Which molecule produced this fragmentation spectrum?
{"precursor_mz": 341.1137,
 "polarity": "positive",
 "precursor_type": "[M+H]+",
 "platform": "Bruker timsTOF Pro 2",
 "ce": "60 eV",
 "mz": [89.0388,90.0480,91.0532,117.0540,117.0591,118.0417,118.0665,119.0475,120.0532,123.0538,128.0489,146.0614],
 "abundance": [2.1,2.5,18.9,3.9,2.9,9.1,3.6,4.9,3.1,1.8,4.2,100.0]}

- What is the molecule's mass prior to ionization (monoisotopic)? 340.1059
- What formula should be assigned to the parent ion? C18H17N2O5+
- Assign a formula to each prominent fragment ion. 146.0614 C9H8NO+; 128.0489 C9H6N+; 118.0665 C8H8N+; 118.0417 C8H6O+; 91.0532 C7H7+
- Determine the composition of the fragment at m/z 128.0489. C9H6N+
- What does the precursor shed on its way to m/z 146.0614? C9H9NO4
- Can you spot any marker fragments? 91.0532 = benzyl/tropylium
- Elemental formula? C18H16N2O5
- Note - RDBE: 12
- What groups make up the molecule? carboxylic acid, amide, lactam, benzene ring
- Annotated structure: C1(=O)c2ccccc2CN1CC(=O)Nc1cccc(OCC(=O)O)c1
